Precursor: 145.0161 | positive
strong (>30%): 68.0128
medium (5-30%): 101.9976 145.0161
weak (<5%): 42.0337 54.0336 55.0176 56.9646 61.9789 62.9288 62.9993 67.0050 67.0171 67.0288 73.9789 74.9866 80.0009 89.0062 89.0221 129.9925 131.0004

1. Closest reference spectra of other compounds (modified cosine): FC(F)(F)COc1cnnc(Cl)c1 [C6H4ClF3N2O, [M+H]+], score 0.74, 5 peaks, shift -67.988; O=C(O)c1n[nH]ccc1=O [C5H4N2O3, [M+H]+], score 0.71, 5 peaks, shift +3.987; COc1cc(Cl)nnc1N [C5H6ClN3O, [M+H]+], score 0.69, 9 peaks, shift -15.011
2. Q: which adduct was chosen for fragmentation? [M+H]+
3. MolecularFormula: C5H5ClN2O
4. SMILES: Clc1cc(OC)cnn1
5. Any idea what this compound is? 3-CHLORO-5-METHOXYPYRIDAZINE
6. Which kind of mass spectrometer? Orbitrap ID-X
7. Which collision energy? NCE 60%
